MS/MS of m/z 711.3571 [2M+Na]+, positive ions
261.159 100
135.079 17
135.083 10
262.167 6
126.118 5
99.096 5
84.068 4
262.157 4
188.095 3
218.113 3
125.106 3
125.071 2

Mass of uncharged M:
344.1848
What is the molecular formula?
C18H24N4O3
Structural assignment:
c1(C)cccc(OC(C)C(=O)N2CCN(Cc3noc(C)n3)CC2)c1
So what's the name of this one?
1-{4-[(5-methyl-1,2,4-oxadiazol-3-yl)methyl]piperazin-1-yl}-2-(3-methylphenoxy)propan-1-one
Instrument:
Bruker timsTOF Pro 2
CE:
60 eV
CCS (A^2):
275.0
